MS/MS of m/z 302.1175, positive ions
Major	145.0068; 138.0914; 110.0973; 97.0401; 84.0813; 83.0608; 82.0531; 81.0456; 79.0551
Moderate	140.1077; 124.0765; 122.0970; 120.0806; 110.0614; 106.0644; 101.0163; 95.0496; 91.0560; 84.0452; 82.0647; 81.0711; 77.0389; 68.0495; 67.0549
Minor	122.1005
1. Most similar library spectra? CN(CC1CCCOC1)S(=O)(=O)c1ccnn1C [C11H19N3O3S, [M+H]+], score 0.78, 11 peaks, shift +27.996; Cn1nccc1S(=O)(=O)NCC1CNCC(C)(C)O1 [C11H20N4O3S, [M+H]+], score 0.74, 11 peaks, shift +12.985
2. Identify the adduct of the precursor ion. [M+H]+
3. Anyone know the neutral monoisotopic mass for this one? 301.1096
4. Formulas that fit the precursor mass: C12H19N3O4S (+2.0 ppm), C15H16ClN5 (+2.7 ppm), C10H16FN7OS (-6.3 ppm); 42 CHNOPSFCl formulas within 10 ppm
5. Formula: C12H19N3O4S
6. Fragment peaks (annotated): 145.0068 C4H5N2O2S+; 138.0914 C8H12NO+; 84.0813 C5H10N+; 83.0608 C4H7N2+; 81.0456 C4H5N2+
7. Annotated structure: Cn1nccc1S(=O)(=O)N1CCCCC1CCC(=O)O
8. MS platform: Bruker timsTOF Pro 2
9. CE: 60 eV
10. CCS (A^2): 234.6
